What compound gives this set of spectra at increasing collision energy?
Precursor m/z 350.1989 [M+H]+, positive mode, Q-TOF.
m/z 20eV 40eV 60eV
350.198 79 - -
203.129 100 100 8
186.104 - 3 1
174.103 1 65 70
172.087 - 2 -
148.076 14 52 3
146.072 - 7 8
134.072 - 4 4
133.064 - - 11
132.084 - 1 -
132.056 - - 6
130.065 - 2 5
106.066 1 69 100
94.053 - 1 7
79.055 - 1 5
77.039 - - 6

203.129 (C11H15N4+) dominates at low energy and 106.066 (C7H8N+) at high energy.
Q: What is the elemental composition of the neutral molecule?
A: C20H23N5O
Q: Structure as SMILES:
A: CC(=O)Nc1ccccc1CN1CCCC(c2nnc3ccccn23)C1
Q: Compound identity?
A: N-{2-[(3-{[1,2,4]triazolo[4,3-a]pyridin-3-yl}piperidin-1-yl)methyl]phenyl}acetamide
